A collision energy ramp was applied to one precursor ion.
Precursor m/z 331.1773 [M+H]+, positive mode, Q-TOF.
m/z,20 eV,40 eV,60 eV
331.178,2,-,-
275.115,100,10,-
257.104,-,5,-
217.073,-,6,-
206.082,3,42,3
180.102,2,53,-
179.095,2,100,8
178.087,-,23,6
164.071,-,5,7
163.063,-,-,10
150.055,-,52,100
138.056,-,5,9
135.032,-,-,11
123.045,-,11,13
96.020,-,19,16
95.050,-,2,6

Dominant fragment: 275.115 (C13H15N4O3+) at low energy, 150.055 (C8H8NO2+) at high energy.
Elemental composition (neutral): C17H22N4O3. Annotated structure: O1c2ccc(OC)cc2N(C(=O)c2ncn(C(C)(C)C)n2)CC1C.
